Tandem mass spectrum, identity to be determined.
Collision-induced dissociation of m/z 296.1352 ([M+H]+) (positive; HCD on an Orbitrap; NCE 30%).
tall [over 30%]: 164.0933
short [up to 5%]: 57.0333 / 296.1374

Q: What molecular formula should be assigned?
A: C12H17N5O4
Q: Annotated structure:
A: CN(C)c1ncnc2c1ncn2C1OC(CO)C(O)C1O
Q: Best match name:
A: N6,N6-Dimethyladenosine
